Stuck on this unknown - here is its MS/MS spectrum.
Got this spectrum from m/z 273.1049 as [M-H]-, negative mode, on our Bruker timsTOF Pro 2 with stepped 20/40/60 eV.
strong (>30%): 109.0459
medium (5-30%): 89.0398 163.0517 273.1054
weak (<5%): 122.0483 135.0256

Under [M-H]-, neutral M equals 273.1049 + 1.0073 = 274.1122 Da.
Exam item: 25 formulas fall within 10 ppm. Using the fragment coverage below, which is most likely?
C8H15FN8S -1.0 ppm, 100%
C15H15FN2O2 +1.5 ppm, 100%
C12H16F2N2O3 -2.6 ppm, 100%
C10H16ClFN6 +4.7 ppm, 100%
Coverage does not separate C15H15FN2O2 from C8H15FN8S; the formula is C15H15FN2O2 (+1.5 ppm, RDBE 9).
My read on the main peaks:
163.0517 C8H7N2O2-, loss of C7H7F
135.0256 C8H4FO-, loss of C7H10N2O
109.0459 C7H6F-, loss of C8H8N2O2
89.0398 C7H5-, loss of C8H9FN2O2
Substructures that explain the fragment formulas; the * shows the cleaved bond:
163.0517 *C(=O)Nc1cn(C)c(=O)cc1C
135.0256 *C(=O)Cc1cccc(F)c1
109.0459 *Cc1cccc(F)c1
89.0398 *Cc1cccc(*)c1
Result: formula C15H15FN2O2, SMILES Cc1cc(=O)n(C)cc1NC(=O)Cc1cccc(F)c1
